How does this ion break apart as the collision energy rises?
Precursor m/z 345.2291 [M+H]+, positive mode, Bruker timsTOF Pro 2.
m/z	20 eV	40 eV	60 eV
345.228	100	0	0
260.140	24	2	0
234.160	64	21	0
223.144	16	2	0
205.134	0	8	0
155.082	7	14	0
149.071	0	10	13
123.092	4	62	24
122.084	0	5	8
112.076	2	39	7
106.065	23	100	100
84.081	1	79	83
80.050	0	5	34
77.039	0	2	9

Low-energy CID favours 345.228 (C19H29N4O2+), whereas high-energy CID favours 106.065 (C7H8N+).
fragments	260.140 C14H18N3O2+; 234.160 C13H20N3O+; 223.144 C12H19N2O2+; 155.082 C7H11N2O2+; 149.071 C8H9N2O+; 123.092 C7H11N2+; 112.076 C6H10NO+; 106.065 C7H8N+
formula	C19H28N4O2
smiles	CC(NC(=O)C1CCCN(C(=O)NC2CCCC2)C1)c1ccncc1
name	N1-cyclopentyl-N3-[1-(pyridin-4-yl)ethyl]piperidine-1,3-dicarboxamide
